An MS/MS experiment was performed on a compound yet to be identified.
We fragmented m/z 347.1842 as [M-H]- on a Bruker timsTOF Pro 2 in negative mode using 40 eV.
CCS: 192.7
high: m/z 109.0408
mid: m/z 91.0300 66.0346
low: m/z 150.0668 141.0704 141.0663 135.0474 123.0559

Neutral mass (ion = [M-H]-): 347.1842 + 1.0073 = 348.1915 Da.
Of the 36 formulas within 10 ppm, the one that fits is C16H24N6O3 (+1.4 ppm, RDBE 8).
Interpreting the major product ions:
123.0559 C6H7N2O-, loss of C10H16N4O2
109.0408 C5H5N2O-, loss of C11H18N4O2
91.0300 C5H3N2-, loss of C11H20N4O3
66.0346 C4H4N-, loss of C12H19N5O3
Formula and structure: C16H24N6O3; CCCc1cc(NC(=O)N2CC(OC)CC2c2nc(C)no2)n(C)n1
